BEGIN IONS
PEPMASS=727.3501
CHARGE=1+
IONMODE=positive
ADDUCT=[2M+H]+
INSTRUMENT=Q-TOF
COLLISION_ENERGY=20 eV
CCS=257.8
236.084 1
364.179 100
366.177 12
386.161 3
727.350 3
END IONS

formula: C19H26ClN3O2
groups: lactam, urea, benzene ring, piperidine, aryl chloride
smiles: CN1CC(CNC(=O)N2CCC(C)(c3cccc(Cl)c3)CC2)CC1=O
